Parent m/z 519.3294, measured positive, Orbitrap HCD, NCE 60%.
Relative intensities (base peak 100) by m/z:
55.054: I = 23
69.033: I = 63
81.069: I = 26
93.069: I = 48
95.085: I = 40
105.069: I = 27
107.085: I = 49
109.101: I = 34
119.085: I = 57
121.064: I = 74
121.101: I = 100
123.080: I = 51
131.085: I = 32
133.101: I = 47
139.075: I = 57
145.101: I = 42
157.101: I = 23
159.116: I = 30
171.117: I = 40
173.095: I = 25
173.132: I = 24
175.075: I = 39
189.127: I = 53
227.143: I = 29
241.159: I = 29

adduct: [M+H]+
neutral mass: 518.3244
precursor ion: C30H47O7+
fragments: 121.101 C9H13+; 121.064 C8H9O+; 69.033 C4H5O+
formula: C30H46O7
rdbe: 8
class: Lipids and lipid-like molecules / Prenol lipids
np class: Terpenoids > Triterpenoids
groups: carboxylic acid, ketone, alcohol, steroid-type tetracycle
smiles: CC(CC(=O)CC(C)C1CC(O)C2(C)C3=C(C(=O)CC12C)C1(C)CCC(O)C(C)(C)C1CC3O)C(=O)O
name: Ganoderic Acid C2
reported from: Ganoderma lucidum
